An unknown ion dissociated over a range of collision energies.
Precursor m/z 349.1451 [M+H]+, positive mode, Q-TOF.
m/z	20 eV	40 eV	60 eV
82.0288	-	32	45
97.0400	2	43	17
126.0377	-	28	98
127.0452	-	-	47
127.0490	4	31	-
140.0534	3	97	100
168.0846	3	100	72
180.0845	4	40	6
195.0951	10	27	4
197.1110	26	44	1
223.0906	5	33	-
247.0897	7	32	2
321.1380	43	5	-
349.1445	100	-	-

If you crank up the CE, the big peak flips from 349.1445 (C15H21N6O2S+) to 140.0534 (C7H10NS+).
1. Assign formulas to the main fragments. 223.0906 C11H15N2OS+, 197.1110 C10H17N2S+, 195.0951 C10H15N2S+, 180.0845 C10H14NS+, 168.0846 C9H14NS+, 140.0534 C7H10NS+, 127.0452 C6H9NS+, 126.0377 C6H8NS+
2. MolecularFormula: C15H20N6O2S
3. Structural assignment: n1nc(C(=O)N2CCCC(c3nc(C)c(C)s3)C2)cn1CC(N)=O
4. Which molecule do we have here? 2-{4-[3-(4,5-dimethyl-1,3-thiazol-2-yl)piperidine-1-carbonyl]-1H-1,2,3-triazol-1-yl}acetamide
